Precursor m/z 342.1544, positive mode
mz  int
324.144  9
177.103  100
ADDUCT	[M+H]+
CANDIDATE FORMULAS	C10H24FN7OS2 (+1.0 ppm), C11H24ClN5O5 (+1.5 ppm), C11H20N9O2P (-1.9 ppm), C15H18F3N5O (+2.3 ppm); 42 CHNOPSFCl formulas within 10 ppm
FORMULA	C15H18F3N5O
FRAGMENTS	324.144 C15H17F3N5+; 177.103 C10H13N2O+
SMILES	O=C(Nc1ccn(CC(F)(F)F)n1)c1cc(C2CCCCC2)n[nH]1
INSTRUMENT	Bruker timsTOF Pro 2
COLLISION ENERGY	40 eV
CCS	182.5
